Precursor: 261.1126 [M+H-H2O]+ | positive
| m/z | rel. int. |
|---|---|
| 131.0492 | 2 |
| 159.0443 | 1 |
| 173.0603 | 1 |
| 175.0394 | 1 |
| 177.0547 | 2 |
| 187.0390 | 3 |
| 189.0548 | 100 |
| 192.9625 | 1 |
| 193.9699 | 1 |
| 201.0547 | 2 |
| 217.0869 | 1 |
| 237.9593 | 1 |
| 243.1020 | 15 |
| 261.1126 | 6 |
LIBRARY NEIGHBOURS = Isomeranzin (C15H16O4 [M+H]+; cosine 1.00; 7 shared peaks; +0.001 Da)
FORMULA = C15H18O5
FRAGMENTS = 243.1020 C15H15O3+, 189.0548 C11H9O3+
NEUTRAL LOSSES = H2O (water) to 243.1020
CLASS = Coumarins and derivatives
NP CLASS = Shikimates and Phenylpropanoids > Coumarins
SMILES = COc1ccc2ccc(=O)oc2c1CC(O)C(C)(C)O
NAME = Meranzin
MAIN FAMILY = Rutaceae
INSTRUMENT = Orbitrap ID-X
COLLISION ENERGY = NCE 20
